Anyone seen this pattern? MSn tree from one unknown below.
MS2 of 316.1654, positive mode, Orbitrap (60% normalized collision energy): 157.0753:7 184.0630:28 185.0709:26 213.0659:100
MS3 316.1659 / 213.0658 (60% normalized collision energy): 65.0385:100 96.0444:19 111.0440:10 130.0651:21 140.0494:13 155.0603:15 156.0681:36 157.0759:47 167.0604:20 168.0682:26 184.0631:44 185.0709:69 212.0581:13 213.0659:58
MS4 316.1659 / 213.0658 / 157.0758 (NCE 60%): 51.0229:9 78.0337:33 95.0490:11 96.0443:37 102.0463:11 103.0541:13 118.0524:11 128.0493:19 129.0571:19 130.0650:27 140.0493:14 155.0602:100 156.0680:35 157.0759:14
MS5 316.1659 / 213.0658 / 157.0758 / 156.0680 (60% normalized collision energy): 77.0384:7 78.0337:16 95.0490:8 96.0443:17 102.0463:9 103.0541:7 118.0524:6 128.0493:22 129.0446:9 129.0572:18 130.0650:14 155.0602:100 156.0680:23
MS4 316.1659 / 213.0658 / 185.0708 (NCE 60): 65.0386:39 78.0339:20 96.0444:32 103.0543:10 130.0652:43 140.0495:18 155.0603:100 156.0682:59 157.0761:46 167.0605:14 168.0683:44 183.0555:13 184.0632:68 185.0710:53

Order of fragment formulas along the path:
C17H22N3O3+, minus C5H13NO gives C12H9N2O2+, minus C2O2 gives C10H9N2+, minus H gives C10H8N2+
C17H22N3O3+, minus C5H13NO gives C12H9N2O2+, minus CO gives C11H9N2O+
{"adduct": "[M+H]+", "formula": "C17H21N3O3", "smiles": "CCOc1ccc(Nc2ncccc2C(=O)NCC(C)O)cc1"}
